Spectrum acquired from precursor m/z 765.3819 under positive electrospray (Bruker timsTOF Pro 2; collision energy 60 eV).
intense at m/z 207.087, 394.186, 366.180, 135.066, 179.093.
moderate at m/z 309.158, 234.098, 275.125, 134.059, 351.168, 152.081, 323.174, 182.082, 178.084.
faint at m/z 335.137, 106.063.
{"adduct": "[2M+Na]+", "formula": "C19H25N5O3", "precursor_ion": "C38H50N10NaO6+", "smiles": "Cc1nnnn1C(Cc1ccccc1)C(=O)N1CCCC(CCC(=O)O)C1"}
